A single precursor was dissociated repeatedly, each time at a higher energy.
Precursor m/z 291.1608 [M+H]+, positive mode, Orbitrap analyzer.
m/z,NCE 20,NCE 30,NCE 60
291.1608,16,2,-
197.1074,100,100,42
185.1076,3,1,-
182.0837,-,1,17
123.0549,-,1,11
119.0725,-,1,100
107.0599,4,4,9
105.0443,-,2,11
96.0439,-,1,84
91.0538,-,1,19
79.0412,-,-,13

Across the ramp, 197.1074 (C13H13N2+) is the base peak at the low end and 119.0725 (C8H9N+) at the high end.
Major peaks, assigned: 197.1074 C13H13N2+, 182.0837 C12H10N2+, 119.0725 C8H9N+, 105.0443 C6H5N2+, 91.0538 C7H7+, 79.0412 C5H5N+
Which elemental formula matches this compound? C18H18N4
Molecule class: Benzene and substituted derivatives / Benzylamines
What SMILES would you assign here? c1ccc(NCc2ccc(CNc3ccccn3)cc2)nc1
